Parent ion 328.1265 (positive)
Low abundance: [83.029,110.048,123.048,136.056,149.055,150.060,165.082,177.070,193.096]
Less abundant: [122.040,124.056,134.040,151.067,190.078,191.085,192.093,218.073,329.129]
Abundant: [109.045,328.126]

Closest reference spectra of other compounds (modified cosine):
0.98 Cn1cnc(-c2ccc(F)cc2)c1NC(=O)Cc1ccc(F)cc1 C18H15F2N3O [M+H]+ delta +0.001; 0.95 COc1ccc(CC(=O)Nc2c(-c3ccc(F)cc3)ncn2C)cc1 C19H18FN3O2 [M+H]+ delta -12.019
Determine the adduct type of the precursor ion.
[M+H]+
Molecular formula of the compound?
C18H15F2N3O
Assigned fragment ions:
218.073 C11H9FN3O+, 192.093 C10H11FN3+, 134.040 C8H5FN+, 124.056 C7H7FN+, 109.045 C7H6F+
What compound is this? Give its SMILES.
Cn1cnc(-c2ccc(F)cc2)c1NC(=O)Cc1cccc(F)c1
Instrument:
Bruker timsTOF Pro 2
CE:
stepped 20/40/60 eV
CCS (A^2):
172.9
